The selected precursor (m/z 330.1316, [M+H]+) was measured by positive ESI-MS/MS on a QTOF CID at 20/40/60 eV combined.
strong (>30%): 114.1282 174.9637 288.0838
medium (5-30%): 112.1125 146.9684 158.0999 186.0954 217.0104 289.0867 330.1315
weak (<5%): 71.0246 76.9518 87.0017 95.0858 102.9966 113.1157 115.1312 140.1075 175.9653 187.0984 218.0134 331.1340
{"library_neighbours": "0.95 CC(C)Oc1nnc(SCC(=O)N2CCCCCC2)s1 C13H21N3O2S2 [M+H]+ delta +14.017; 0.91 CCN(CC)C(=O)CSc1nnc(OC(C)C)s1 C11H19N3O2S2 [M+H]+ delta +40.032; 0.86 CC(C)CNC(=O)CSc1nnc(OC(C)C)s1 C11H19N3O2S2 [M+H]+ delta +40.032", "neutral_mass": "329.1232", "candidate_formulas": "C14H23N3O2S2 (+3.5 ppm), C10H23N3O7S (-4.1 ppm), C11H21F2N3O4S (+6.8 ppm); 50 CHNOPSFCl formulas within 10 ppm", "formula": "C14H23N3O2S2", "smiles": "CC(C)Oc1nnc(SCC(=O)N2CCCCCCC2)s1", "name": "1-(azocan-1-yl)-2-{[5-(propan-2-yloxy)-1,3,4-thiadiazol-2-yl]sulfanyl}ethan-1-one"}
